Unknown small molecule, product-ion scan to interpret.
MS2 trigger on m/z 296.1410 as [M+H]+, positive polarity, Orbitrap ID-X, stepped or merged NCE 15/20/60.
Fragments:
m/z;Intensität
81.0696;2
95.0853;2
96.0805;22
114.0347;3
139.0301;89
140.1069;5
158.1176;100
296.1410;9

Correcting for [M+H]+, the parent compound comes out at 296.1410 - 1.0073 = 295.1337 Da.
Mass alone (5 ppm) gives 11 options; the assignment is C14H18FN3O3, error +1.7 ppm, RDBE 7.
Which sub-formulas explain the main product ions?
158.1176 C8H16NO2+, loss of C6H3FN2O
140.1069 C8H14NO+, loss of C6H5FN2O2
139.0301 C6H4FN2O+, loss of C8H15NO2
96.0805 C6H10N+, loss of C8H9FN2O3
Matched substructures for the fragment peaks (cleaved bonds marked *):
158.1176 *N1CCCC(CCC(=O)O)C1
139.0301 *C(=O)Nc1cncc(F)c1
96.0805 *CC1CCCN(*)C1
Annotation: O=C(O)CCC1CCCN(C(=O)Nc2cncc(F)c2)C1, C14H18FN3O3
